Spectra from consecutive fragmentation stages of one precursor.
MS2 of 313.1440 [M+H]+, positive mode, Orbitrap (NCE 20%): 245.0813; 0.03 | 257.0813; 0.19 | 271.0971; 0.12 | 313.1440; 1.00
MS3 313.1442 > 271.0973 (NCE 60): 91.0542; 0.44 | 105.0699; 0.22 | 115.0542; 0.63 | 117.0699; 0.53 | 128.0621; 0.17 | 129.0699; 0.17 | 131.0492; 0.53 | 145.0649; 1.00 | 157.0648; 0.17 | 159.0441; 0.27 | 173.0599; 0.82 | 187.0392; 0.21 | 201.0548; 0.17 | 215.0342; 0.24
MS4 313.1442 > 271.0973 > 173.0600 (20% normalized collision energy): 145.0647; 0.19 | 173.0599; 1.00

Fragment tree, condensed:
C19H21O4+ -(C3H6)-> C16H15O4+ -(C5H6O2)-> C11H9O2+
Formula: C19H20O4
Smiles: C=CC(C)(C)c1c2c(c(O)c3ccc(=O)oc13)C=CC(C)(C)O2
Name: nor-Dentatin
Main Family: Rutaceae
